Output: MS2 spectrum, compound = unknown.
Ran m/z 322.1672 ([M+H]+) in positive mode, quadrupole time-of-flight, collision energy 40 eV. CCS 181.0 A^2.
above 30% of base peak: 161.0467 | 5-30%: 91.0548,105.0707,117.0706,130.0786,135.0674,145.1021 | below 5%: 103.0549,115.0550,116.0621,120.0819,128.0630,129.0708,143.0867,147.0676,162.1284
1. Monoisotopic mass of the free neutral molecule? 321.1590
2. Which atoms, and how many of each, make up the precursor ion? C18H20N5O+
3. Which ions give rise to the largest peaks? 161.0467 C7H5N4O+; 145.1021 C11H13+; 91.0548 C7H7+
4. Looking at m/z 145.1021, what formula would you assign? C11H13+
5. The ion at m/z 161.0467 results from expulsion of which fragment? C11H15N
6. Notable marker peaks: 91.0548 = benzyl/tropylium
7. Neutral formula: C18H19N5O
8. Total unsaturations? 12
9. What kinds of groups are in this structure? urea, benzene ring, pyridine
10. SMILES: N(C(=O)Nc1nc2ccccn2n1)C1C(c2ccccc2)C1(C)C
